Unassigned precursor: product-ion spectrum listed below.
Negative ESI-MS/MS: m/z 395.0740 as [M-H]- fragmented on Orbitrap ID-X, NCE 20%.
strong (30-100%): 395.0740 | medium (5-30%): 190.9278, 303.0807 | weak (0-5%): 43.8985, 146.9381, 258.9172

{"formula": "C17H20N2O5S2", "groups": "aniline nitrogen; sulfonamide; benzene ring", "smiles": "CCOc1ccc(S(=O)(=O)Nc2cccc(N3CCCS3(=O)=O)c2)cc1"}
